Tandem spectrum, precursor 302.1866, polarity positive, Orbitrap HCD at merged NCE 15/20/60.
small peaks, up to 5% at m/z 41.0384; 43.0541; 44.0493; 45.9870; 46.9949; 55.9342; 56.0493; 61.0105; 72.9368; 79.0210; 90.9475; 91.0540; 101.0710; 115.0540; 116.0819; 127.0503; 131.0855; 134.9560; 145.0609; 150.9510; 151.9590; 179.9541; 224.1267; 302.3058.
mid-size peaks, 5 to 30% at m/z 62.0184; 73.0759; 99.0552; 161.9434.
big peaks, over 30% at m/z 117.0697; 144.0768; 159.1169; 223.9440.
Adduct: [M+H]+
Neutral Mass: 301.1790
Formula: C17H23N3O2
Precursor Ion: C17H24N3O2+
Fragments: 159.1169 C12H15+, 144.0768 C5H10N3O2+, 131.0855 C10H11+, 117.0697 C9H9+, 115.0540 C9H7+, 99.0552 C4H7N2O+, 73.0759 C3H9N2+, 44.0493 C2H6N+
Smiles: CC1(C)CCC(NC(=O)N2CCNC(=O)C2)c2ccccc21
